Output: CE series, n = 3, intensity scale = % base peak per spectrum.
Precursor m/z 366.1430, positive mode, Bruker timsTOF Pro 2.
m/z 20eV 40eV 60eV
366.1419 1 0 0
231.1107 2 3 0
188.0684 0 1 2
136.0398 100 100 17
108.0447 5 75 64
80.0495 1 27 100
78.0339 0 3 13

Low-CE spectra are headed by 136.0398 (C7H6NO2+); high-CE spectra are headed by 80.0495 (C5H6N+).
- What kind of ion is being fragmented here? [M+H]+
- Note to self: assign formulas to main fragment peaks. 136.0398 C7H6NO2+; 108.0447 C6H6NO+; 80.0495 C5H6N+; 78.0339 C5H4N+
- Give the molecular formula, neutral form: C18H18F3N3O2
- Structure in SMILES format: O=C(Cn1ccccc1=O)N1CCN(c2cccc(C(F)(F)F)c2)CC1
